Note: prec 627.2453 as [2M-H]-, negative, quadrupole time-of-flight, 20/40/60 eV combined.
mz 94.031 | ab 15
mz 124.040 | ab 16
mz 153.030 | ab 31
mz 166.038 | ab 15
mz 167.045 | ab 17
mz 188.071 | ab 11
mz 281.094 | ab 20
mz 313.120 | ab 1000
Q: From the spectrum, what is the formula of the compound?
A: C17H18N2O4
Q: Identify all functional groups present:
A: amide, phenol, methoxy, benzene ring, pyridine, pyrrolidine
Q: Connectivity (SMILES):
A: Oc1ccc(C2CCCN2C(=O)c2c[nH]c(=O)cc2OC)cc1
